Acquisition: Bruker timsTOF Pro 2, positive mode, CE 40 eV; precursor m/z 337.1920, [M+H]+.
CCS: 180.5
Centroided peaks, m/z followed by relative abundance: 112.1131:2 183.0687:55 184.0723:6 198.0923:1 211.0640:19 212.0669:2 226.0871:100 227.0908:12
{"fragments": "226.0871 C14H12NO2+, 211.0640 C13H9NO2+, 183.0687 C12H9NO+", "formula": "C21H24N2O2", "smiles": "COc1cccc(Nc2ccccc2C(=O)N2CCC(C3CC3)C2)c1"}
